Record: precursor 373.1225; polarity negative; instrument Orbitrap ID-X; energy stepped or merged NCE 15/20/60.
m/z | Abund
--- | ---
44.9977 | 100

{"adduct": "[M+HCOO]-", "formula": "C18H20N2O2S", "precursor_ion": "C19H21N2O4S-", "smiles": "NC(=O)c1csc(C(=O)N2CCCC2CCc2ccccc2)c1"}
